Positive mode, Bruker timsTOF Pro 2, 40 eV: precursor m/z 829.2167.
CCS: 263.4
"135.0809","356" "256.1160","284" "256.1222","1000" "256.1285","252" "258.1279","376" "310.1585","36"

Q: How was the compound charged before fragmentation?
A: [2M+H]+
Q: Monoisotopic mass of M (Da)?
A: 414.1050
Q: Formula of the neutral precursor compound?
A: C21H19FN2O4S
Q: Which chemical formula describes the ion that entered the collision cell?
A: C42H39F2N4O8S2+
Q: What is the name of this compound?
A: 2-[N-(2-methoxyphenyl)-4-fluorobenzenesulfonamido]-N-phenylacetamide
Q: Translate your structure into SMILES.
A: COc1ccccc1N(CC(=O)Nc1ccccc1)S(=O)(=O)c1ccc(F)cc1
